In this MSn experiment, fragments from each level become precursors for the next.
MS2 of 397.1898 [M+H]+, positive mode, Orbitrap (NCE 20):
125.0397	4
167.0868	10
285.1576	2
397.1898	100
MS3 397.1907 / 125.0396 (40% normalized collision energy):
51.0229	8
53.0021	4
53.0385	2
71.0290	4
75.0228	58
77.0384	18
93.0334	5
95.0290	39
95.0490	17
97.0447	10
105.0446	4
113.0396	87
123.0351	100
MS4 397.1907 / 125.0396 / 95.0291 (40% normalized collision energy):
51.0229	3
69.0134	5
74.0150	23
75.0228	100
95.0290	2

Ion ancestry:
C21H25F4N2O+, minus C14H19F3N2 gives C7H6FO+, minus CH2O gives C6H4F+
- Predicted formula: C21H24F4N2O
- Tentative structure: Fc1ccc(OCCCCN2CCN(c3cccc(C(F)(F)F)c3)CC2)cc1
